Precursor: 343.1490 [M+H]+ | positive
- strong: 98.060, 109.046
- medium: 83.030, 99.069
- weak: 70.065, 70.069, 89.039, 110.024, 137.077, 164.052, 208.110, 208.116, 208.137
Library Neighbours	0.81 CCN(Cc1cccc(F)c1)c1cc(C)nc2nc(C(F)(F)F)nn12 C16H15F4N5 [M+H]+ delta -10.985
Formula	C16H23FN2O3S
Groups	amide; sulfone; tertiary amine; benzene ring; aryl fluoride
Smiles	CC(Cc1ccccc1F)C(=O)NCCN1CCS(=O)(=O)CC1
Instrument	Bruker timsTOF Pro 2
Collision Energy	60 eV
Ccs	175.2
